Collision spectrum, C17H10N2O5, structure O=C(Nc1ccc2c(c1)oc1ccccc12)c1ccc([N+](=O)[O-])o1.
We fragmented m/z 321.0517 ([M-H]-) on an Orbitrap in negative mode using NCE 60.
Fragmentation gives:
41.9981/5%; 45.9930/100%; 65.0028/69%; 112.0037/2%; 182.0608/9%
